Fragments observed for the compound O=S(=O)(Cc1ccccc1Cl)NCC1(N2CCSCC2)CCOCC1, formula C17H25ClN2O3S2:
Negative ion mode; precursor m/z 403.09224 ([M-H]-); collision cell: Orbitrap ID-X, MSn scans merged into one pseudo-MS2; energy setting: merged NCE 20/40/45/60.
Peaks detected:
58.99549(8) C2H3S-;61.98773(9);63.96203(97) O2S-;64.96994(73) HO2S-;78.97267(3) HNO2S-;91.98054(55) CH2NO2S-;139.08705(2) C7H11N2O-;281.94298(3);343.08820(8) C15H20ClN2O3S-;403.09217(100) C17H24ClN2O3S2-
